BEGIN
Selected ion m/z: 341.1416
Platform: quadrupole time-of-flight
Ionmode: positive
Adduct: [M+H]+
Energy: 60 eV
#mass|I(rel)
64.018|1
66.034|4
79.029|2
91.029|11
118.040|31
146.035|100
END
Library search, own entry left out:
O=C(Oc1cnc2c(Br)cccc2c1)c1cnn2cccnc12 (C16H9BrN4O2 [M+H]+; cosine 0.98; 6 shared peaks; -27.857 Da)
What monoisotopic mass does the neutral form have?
340.1336
Formula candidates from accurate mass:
C18H17FN4O2 (+2.3 ppm), C10H16N10O4 (-3.7 ppm), C20H20O5 (+9.6 ppm); 60 CHNOPSFCl formulas within 10 ppm
State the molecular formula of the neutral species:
C18H17FN4O2
Which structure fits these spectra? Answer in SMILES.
O=C(c1cnn2cccnc12)N1CCC(Oc2cccc(F)c2)CC1
Which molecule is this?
4-(3-fluorophenoxy)-1-{pyrazolo[1,5-a]pyrimidine-3-carbonyl}piperidine
